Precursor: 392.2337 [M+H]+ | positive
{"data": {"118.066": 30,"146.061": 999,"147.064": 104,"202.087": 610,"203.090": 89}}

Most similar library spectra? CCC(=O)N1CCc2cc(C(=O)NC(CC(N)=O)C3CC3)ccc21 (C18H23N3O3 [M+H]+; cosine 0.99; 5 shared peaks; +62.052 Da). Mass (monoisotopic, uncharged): 391.2260. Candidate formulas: C17H34F4NO2P (+0.2 ppm), C24H29N3O2 (+1.1 ppm), C20H35ClFNO3 (-6.5 ppm), C18H34ClN3O4 (+6.7 ppm), C16H30FN5O5 (+8.5 ppm); 44 CHNOPSFCl formulas within 10 ppm. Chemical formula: C24H29N3O2. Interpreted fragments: 202.087 C12H12NO2+; 146.061 C9H8NO+. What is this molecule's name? 1-{5-[4-(2-phenylethyl)piperazine-1-carbonyl]-2,3-dihydro-1H-indol-1-yl}propan-1-one. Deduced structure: CCC(=O)N1CCc2cc(C(=O)N3CCN(CCc4ccccc4)CC3)ccc21. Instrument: Bruker timsTOF Pro 2. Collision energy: 40 eV. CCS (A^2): 207.8.
